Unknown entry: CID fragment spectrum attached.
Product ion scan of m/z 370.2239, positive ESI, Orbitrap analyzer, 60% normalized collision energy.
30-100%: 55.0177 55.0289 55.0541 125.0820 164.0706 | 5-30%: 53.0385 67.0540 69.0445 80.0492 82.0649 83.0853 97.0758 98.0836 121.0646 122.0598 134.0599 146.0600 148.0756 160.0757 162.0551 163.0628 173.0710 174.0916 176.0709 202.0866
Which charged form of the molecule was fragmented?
[M+H]+
What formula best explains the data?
C20H27N5O2
RDBE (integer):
10
What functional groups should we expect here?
lactam, benzene ring
SMILES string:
c12cc(OCCCCc3nnnn3C3CCCCC3)ccc1NC(=O)CC2
Identify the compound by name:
cilostazol
